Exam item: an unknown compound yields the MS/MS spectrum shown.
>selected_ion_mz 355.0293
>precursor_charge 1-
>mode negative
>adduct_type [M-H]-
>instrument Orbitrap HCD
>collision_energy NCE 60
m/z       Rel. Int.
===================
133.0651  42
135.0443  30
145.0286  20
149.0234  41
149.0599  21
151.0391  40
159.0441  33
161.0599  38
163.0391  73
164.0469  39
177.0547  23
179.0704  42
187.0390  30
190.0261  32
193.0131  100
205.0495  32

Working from [M-H]-: M = 355.0293 + 1.0073 = 356.0366 Da.
Within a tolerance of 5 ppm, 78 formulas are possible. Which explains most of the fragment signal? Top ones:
C15H13FO7S -0.1 ppm, 100%
C13H15F3O4S2 +0.5 ppm, 95%
C10H14ClFN4O5S +2.3 ppm, 100%
C14H12O11 -3.9 ppm, 100%
Parsimony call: C14H12O11 (-3.9 ppm, RDBE 9) beats C15H13FO7S, which covers the fragments equally but needs more heteroatom kinds.
Fragment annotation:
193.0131 C9H5O5-, loss of C5H6O6
164.0469 C9H8O3-, loss of C5H3O8
163.0391 C9H7O3-, loss of C5H4O8
151.0391 C8H7O3-, loss of C6H4O8
149.0234 C8H5O3-, loss of C6H6O8
The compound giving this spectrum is (2R)-2-[(3S)-3-carboxy-5,6,7-trihydroxy-1-oxo-3,4-dihydro-1H-2-benzopyran-4-yl]butanedioic acid, C14H12O11, SMILES O=C(O)CC(C(=O)O)C1c2c(cc(O)c(O)c2O)C(=O)OC1C(=O)O.
Heads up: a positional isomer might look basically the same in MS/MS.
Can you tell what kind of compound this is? Benzenoids > Benzene and substituted derivatives
